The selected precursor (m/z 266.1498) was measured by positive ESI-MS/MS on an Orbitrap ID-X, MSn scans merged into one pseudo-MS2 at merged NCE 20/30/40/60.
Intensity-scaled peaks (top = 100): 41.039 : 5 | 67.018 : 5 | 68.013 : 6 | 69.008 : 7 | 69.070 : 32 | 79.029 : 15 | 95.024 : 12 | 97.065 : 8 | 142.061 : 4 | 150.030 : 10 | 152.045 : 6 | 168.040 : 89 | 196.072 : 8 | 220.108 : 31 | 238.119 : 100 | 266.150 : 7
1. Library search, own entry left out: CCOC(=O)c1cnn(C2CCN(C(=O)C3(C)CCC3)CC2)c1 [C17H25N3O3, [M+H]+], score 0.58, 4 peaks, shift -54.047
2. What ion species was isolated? [M+H]+
3. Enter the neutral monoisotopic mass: 265.1426
4. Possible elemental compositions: C11H21F2N3S (+0.4 ppm), C13H19N3O3 (-0.4 ppm), C8H20ClN7O (+2.8 ppm), C7H20N7O2P (+3.4 ppm); 5 CHNOPSFCl formulas within 5 ppm
5. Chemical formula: C13H19N3O3
6. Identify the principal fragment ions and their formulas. 238.119 C11H16N3O3+; 168.040 C6H6N3O3+; 69.070 C5H9+
7. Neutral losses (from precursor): C2H4 (ethylene) to 238.119
8. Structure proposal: CCOC(=O)c1[nH]nc(NC(=O)C(C)C2CC2)c1C
